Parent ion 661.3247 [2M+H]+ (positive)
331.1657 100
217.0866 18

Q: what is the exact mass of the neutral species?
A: 330.1580
Q: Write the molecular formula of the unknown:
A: C18H22N2O4
Q: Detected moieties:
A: amide; benzene ring; pyrrolidine
Q: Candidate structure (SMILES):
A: CCCOc1ccc2c(c1)OCC(C(=O)N1CCC(C(N)=O)C1)=C2
Q: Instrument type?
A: Bruker timsTOF Pro 2
Q: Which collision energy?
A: 20 eV
Q: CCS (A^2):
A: 256.1
